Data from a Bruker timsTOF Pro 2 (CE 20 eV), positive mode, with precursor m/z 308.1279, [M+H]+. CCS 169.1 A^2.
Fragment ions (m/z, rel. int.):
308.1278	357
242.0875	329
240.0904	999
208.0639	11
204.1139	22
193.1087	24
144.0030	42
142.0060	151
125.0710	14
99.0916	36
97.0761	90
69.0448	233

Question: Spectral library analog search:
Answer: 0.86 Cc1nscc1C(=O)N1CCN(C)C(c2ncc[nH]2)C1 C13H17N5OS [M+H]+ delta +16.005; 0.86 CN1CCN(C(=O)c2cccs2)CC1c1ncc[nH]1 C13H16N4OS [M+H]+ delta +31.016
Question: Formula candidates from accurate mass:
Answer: C14H18ClN5O (+2.1 ppm), C12H22NO6P (+7.0 ppm), C17H14FN5 (-8.8 ppm); 39 CHNOPSFCl formulas within 10 ppm
Question: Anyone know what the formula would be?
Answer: C14H18ClN5O
Question: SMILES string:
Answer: CN1CCN(C(=O)c2cc(Cl)cn2C)CC1c1ncc[nH]1
